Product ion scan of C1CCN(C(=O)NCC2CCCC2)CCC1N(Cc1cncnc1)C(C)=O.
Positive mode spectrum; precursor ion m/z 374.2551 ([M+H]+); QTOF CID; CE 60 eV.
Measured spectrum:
79.0547 117
81.0704 135
93.0452 999
95.0607 213
96.0813 77
98.0968 717
110.0715 55
120.0564 135
121.0634 103
162.1030 220
188.0828 202
205.1091 226
Collision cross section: 195.2
